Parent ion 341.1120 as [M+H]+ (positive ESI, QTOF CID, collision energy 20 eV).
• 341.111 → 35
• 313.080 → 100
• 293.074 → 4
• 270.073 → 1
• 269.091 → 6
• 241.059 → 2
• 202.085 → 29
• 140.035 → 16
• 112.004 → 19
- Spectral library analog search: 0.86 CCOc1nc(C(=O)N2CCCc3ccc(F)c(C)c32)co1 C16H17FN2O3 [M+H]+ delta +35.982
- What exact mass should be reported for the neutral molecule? 340.1035
- Identify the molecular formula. C16H15F3N2O3
- The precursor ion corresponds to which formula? C16H16F3N2O3+
- What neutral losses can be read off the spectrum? C2H4 (ethylene) to 313.080
- Substructures: amide, benzene ring, trifluoromethyl
- Translate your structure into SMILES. CCOc1nc(C(=O)N2CCCc3c2cccc3C(F)(F)F)co1
